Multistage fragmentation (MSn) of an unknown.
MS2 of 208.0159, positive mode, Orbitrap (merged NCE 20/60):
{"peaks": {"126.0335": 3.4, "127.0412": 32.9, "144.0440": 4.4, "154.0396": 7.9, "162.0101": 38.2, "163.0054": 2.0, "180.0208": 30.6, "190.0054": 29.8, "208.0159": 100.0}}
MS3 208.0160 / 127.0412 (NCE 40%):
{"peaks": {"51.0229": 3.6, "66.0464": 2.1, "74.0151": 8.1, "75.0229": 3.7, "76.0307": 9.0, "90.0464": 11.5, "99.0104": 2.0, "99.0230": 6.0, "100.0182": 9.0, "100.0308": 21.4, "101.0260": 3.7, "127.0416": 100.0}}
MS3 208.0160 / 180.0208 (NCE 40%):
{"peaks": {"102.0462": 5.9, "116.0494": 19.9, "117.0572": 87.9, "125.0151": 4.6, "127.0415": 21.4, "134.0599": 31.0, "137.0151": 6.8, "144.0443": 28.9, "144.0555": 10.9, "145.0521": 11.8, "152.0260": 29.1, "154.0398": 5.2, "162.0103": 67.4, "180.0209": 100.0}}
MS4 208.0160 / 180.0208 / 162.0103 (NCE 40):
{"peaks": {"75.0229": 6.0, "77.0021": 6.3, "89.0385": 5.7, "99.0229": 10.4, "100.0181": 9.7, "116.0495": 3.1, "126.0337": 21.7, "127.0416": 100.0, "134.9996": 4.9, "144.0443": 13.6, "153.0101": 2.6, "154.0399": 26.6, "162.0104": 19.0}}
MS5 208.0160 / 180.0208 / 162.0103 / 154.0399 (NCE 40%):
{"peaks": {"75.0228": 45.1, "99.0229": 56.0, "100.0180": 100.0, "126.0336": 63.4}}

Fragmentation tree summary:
C10H7ClNO2+, minus CH2ClO2 gives C9H5N+
C10H7ClNO2+, minus CO gives C9H7ClNO+, minus H2O gives C9H5ClN+
1. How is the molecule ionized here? [M+H]+
2. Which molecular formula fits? C10H6ClNO2
3. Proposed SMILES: c1c(Cl)cc(C(=O)O)c2ncccc12
4. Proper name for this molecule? 6-chloroquinoline-8-carboxylic acid
